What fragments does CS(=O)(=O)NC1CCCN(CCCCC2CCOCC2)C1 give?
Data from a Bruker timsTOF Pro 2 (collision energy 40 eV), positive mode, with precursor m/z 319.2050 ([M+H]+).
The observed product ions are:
INTENSE (> 30 %)	84.0810 [C5H10N+],224.2016 [C14H26NO+]
MODERATE (5–30 %)	81.0700 [C6H9+],98.0967 [C6H12N+],196.1704 [C12H22NO+],319.2048 [C15H31N2O3S+]
FAINT (≤ 5 %)	170.1547 [C10H20NO+],179.0851 [C6H15N2O2S+]
